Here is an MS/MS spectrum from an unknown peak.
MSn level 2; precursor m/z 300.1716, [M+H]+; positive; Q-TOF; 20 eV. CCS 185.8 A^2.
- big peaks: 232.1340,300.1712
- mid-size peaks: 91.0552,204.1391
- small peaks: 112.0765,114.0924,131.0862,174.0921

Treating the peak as [M+H]+ leaves a neutral of 300.1716 - 1.0073 = 299.1643 Da.
Of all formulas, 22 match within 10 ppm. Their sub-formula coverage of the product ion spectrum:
C8H23FN7O2P +2.8 ppm, 100%
C17H21N3O2 +3.2 ppm, 100%
C12H22ClN7 +6.0 ppm, 96%
C10H18FN9O +8.3 ppm, 100%
Tied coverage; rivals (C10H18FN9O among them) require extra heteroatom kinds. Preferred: C17H21N3O2, +3.2 ppm, RDBE 9.
Formulas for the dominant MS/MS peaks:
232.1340 C14H18NO2+, loss of C3H4N2
204.1391 C13H18NO+, loss of C4H4N2O
91.0552 C7H7+, loss of C10H15N3O2; benzyl/tropylium
Give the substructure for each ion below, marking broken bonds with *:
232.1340 *Cc1ccc(C(=O)N2CC(C)OC(C)C2)cc1
91.0552 *Cc1ccc(*)cc1
The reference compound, CC1CN(C(=O)c2ccc(Cn3ccnc3)cc2)CC(C)O1, has the formula C17H21N3O2.
No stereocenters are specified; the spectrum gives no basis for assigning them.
